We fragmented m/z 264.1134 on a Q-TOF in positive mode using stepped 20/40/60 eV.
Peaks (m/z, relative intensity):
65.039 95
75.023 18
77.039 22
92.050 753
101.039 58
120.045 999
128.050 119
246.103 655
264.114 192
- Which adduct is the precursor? [M+H]+
- Formula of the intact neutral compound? C16H13N3O
- Degree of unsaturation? 12
- Which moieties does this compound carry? amide, benzene ring, pyridine
- Structure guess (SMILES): Cc1ccc(C(=O)Nc2cccc3cccnc23)cn1
